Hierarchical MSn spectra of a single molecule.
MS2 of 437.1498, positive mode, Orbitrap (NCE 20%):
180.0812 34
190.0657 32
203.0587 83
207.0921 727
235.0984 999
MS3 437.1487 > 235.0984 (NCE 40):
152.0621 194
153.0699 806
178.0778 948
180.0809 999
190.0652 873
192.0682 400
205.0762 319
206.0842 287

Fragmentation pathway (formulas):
C22H22ClN6O2+ -(C8H11ClN2O2)-> C14H11N4+
{"adduct": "[M+H]+", "formula": "C22H21ClN6O2", "class": "Benzene and substituted derivatives / Biphenyls and derivatives", "smiles": "CCCCc1nc(Cl)c(C(=O)O)n1Cc1ccc(-c2ccccc2-c2nn[nH]n2)cc1", "name": "Losartan carboxylic acid"}
